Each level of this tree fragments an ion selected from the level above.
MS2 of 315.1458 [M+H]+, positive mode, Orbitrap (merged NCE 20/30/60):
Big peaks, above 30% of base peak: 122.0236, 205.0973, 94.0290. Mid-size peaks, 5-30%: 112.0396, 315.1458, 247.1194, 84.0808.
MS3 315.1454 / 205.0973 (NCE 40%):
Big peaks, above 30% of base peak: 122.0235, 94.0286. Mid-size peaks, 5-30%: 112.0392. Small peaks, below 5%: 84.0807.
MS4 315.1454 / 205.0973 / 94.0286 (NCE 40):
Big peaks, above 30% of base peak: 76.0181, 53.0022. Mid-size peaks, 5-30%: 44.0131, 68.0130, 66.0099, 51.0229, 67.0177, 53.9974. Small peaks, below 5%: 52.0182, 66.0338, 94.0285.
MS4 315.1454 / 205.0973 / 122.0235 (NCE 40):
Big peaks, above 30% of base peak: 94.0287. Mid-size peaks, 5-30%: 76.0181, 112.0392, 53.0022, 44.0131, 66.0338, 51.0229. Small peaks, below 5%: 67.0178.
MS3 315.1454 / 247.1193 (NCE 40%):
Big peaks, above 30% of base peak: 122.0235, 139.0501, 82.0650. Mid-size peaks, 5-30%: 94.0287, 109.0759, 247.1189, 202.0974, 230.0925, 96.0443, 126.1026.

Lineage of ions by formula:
C16H19N4O3+, minus C5H6N2O gives C11H13N2O2+, minus C6H9NO gives C5H4NO+
C16H19N4O3+, minus C5H6N2O gives C11H13N2O2+, minus C5H9N gives C6H4NO2+
C16H19N4O3+, minus C4H4O gives C12H15N4O2+
{"formula": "C16H18N4O3", "smiles": "C1CCN(C(=O)c2cncc(O)c2)C(c2noc(C3CC3)n2)C1"}
